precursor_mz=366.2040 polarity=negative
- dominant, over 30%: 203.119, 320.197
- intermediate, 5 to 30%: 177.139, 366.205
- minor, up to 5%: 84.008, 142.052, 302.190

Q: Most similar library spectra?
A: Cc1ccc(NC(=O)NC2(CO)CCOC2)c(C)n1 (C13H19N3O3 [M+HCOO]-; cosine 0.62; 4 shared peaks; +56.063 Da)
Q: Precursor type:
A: [M+HCOO]-
Q: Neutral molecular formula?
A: C17H27N3O3
Q: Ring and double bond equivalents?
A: 6
Q: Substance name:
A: 2-[2-(butan-2-yl)-4,6-dimethylpyrimidin-5-yl]-1-[4-hydroxy-2-(hydroxymethyl)pyrrolidin-1-yl]ethan-1-one
Q: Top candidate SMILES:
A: CCC(C)c1nc(C)c(CC(=O)N2CC(O)CC2CO)c(C)n1
Q: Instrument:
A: Bruker timsTOF Pro 2
Q: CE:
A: 20 eV
Q: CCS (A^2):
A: 197.7
